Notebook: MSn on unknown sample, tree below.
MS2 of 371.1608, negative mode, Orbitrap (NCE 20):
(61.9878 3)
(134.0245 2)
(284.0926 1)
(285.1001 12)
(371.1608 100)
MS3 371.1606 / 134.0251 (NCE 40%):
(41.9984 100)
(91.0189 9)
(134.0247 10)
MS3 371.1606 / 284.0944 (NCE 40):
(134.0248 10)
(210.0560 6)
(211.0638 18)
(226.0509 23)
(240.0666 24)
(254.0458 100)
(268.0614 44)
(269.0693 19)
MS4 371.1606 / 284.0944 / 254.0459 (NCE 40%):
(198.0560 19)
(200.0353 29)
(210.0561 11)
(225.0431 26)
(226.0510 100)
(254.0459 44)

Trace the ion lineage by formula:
C20H23N2O5-, minus C13H19NO3 gives C7H4NO2-
C20H23N2O5-, minus C4H9NO gives C16H14NO4-, minus C2H6 gives C14H8NO4-
What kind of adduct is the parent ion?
[M-H]-
Molecular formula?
C20H24N2O5
Predicted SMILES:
c1(OC)cc(C(=O)Nc2cccc(OCC(=O)N(C)C)c2)cc(OC)c1C
